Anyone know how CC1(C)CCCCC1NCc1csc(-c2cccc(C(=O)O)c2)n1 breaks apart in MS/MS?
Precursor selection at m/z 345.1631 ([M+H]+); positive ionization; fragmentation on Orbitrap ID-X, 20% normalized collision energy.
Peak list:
{"data": [[69.070,9],[111.117,14],[218.027,56],[235.054,100],[345.163,56]]}
